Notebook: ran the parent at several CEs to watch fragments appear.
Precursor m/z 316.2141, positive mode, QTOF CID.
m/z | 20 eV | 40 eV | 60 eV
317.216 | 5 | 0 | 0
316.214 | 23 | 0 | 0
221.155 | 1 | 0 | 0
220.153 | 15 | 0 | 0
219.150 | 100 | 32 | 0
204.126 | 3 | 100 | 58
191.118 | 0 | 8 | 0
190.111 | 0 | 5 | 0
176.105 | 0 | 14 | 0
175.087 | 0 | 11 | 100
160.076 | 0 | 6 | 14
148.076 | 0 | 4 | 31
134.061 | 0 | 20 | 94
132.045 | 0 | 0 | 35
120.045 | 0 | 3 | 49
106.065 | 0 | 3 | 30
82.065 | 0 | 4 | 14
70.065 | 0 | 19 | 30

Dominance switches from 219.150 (C13H19N2O+) to 175.087 (C10H11N2O+) across the collision energy range.
1. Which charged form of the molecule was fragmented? [M+H]+
2. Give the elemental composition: C17H25N5O
3. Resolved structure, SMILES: CCOc1ccccc1N1CCN(Cc2nnc(C)n2C)CC1
